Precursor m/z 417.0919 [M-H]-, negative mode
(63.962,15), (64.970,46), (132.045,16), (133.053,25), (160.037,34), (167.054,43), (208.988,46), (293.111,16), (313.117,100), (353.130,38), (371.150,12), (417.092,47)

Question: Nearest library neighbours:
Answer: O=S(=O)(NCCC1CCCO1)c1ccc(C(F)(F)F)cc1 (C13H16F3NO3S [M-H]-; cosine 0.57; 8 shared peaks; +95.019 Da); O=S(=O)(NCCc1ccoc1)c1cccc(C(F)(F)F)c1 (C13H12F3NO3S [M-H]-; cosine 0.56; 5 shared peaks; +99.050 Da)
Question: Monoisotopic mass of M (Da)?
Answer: 418.0997
Question: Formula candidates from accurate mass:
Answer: C21H12F2N6O2 (+0.5 ppm), C18H21F3N2O2S2 (-1.1 ppm), C18H13F3N6O3 (-2.3 ppm), C20H17ClF2N4O2 (-3.9 ppm), C14H23N6O3PS2 (-4.5 ppm); 126 CHNOPSFCl formulas within 5 ppm
Question: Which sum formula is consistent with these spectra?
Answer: C18H21F3N2O2S2
Question: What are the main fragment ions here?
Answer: 64.970 HO2S-; 63.962 O2S-
Question: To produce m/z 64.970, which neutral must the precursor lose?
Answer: C18H19F3N2S
Question: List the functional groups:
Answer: tertiary amine; sulfonamide; benzene ring; piperidine; thiophene; trifluoromethyl
Question: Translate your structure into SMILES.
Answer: O=S(=O)(NCCN1CCC(c2cccs2)CC1)c1ccc(C(F)(F)F)cc1
Question: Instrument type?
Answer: Orbitrap ID-X
Question: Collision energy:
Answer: NCE 45
